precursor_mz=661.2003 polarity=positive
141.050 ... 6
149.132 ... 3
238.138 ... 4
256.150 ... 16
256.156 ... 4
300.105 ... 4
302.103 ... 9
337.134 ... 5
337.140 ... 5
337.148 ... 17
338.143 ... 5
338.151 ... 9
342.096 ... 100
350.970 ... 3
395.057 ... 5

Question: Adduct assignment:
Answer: [2M+Na]+
Question: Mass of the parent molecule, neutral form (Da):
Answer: 319.1054
Question: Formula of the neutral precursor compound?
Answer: C14H19F2NO3S
Question: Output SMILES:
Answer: O=S(=O)(Cc1ccc(C(F)F)cc1)NC1CCCCC1O
Question: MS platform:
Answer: Bruker timsTOF Pro 2
Question: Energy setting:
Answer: 20/40/60 eV combined
Question: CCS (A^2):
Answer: 228.9
